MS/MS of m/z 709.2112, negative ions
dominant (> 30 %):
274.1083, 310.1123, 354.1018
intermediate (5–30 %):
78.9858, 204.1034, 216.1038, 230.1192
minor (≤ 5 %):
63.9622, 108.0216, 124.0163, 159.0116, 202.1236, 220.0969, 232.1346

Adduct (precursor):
[2M-H]-
What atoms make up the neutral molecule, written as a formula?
C16H21NO6S
Structural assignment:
CS(=O)(=O)Cc1ccc(C(=O)N2C(C(=O)O)CC3CCCCC32)o1
Instrument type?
Bruker timsTOF Pro 2
Collision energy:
60 eV
Collision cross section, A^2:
249.2
